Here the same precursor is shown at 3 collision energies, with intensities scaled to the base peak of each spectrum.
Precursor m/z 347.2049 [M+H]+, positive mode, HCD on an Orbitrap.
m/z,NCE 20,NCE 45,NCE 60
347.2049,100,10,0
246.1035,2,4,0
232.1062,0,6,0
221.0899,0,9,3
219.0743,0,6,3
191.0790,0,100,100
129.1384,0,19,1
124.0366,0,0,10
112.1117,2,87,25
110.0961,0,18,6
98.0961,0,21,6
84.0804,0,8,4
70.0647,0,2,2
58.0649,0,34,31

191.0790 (C8H10F3N2+) becomes the base peak at high energy, while 347.2049 (C16H26F3N4O+) holds that role at low energy.
{"fragments": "191.0790 C8H10F3N2+, 129.1384 C7H17N2+, 112.1117 C7H14N+, 110.0961 C7H12N+, 98.0961 C6H12N+, 58.0649 C3H8N+", "formula": "C16H25F3N4O", "smiles": "Cc1nn(CC(F)(F)F)c(C)c1CC(=O)NCC1CCCN(C)C1"}
